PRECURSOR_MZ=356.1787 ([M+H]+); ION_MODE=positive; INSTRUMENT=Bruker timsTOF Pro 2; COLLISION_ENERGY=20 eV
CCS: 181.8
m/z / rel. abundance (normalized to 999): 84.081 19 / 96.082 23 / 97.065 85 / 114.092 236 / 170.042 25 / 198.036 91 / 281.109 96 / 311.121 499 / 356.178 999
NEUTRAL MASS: 355.1707
PRECURSOR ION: C17H24F2N3O3+
FRAGMENTS: 311.121 C15H17F2N2O3+, 281.109 C14H15F2N2O2+, 198.036 C9H6F2NO2+, 114.092 C6H12NO+, 97.065 C6H9O+
NEUTRAL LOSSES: C2H7N (dimethylamine or ethylamine) to 311.121
FORMULA: C17H23F2N3O3
RDBE: 7
GROUPS: amide, tertiary amine, benzene ring, aryl fluoride
NAME: 2-[(3,5-difluorophenyl)formamido]-N-{[4-(dimethylamino)oxan-4-yl]methyl}acetamide
SMILES: CN(C)C1(CNC(=O)CNC(=O)c2cc(F)cc(F)c2)CCOCC1
